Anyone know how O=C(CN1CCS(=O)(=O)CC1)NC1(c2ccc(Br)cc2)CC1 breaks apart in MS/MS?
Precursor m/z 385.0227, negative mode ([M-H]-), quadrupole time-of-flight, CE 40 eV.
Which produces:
w [≤ 5 %]: [63.963 [O2S-]]
m [5–30 %]: [78.988 [CH3O2S-], 102.034, 128.074, 249.002, 249.031, 267.011, 267.017, 269.008, 269.019, 295.025]
s [> 30 %]: [78.919 [Br-]]
CCS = 180.8
